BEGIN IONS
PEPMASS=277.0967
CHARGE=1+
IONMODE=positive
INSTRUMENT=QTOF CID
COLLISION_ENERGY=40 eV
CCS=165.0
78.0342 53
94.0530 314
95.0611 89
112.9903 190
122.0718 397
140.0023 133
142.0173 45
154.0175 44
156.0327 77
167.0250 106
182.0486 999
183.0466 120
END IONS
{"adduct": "[M+H]+", "formula": "C12H13ClN6", "smiles": "Clc1cnc(N2CCN(c3ccnnc3)CC2)nc1"}
